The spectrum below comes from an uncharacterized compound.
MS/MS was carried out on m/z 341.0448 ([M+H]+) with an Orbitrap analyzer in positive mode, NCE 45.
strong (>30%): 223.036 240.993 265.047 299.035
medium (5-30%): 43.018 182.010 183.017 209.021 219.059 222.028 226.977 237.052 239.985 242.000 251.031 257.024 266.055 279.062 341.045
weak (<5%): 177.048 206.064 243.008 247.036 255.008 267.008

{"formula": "C14H16N2O2S3", "smiles": "CC(=O)CSc1nc(SCC(C)=O)c2c(C)c(C)sc2n1"}
